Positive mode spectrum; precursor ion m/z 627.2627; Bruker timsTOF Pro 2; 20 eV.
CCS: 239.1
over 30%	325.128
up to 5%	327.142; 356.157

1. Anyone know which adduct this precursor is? [2M+Na]+
2. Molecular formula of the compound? C15H18N4O3
3. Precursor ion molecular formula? C30H36N8NaO6+
4. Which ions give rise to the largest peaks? 325.128 C15H18N4NaO3+
